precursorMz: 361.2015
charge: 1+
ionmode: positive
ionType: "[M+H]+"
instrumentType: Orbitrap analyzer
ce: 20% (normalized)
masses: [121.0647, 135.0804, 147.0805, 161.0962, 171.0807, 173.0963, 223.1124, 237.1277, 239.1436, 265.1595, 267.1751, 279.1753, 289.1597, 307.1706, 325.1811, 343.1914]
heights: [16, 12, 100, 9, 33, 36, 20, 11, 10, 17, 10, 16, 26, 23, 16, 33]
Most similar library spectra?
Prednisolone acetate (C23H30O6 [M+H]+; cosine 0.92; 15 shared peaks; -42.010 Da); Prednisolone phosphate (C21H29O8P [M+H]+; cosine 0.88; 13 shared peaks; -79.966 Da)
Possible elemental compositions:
C14H28N6O3S (-0.4 ppm), C17H24F4N4 (+1.4 ppm), C21H28O5 (+1.5 ppm), C19H33FOS2 (-4.1 ppm), C15H29N4O4P (+4.4 ppm); 25 CHNOPSFCl formulas within 5 ppm
Neutral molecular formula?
C21H28O5
Note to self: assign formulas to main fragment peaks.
343.1914 C21H27O4+, 307.1706 C21H23O2+, 289.1597 C21H21O+, 265.1595 C19H21O+, 223.1124 C16H15O+, 173.0963 C12H13O+, 171.0807 C12H11O+, 147.0805 C10H11O+
Library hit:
prednisolone
Propose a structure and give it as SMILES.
CC12C=CC(=O)C=C1CCC1C2C(O)CC2(C)C1CCC2(O)C(=O)CO
